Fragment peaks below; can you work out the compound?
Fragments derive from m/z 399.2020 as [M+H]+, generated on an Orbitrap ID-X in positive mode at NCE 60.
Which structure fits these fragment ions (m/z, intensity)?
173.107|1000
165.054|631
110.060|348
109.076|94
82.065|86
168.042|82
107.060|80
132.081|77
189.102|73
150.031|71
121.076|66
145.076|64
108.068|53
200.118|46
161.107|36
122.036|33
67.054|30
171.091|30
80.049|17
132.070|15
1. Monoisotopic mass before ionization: 398.1954
2. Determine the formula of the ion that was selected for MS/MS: C21H27N4O4+
3. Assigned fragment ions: 173.107 C11H13N2+, 165.054 C9H9O3+, 110.060 C6H8NO+
4. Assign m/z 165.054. C9H9O3+
5. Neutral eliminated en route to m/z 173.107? C10H14N2O4
6. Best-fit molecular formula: C21H26N4O4
7. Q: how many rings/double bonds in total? 11
8. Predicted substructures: amide; methoxy; benzene ring; pyridine; piperidine
9. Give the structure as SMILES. COc1cccc(OC)c1C(=O)NCc1cccnc1N1CCC(C(N)=O)CC1
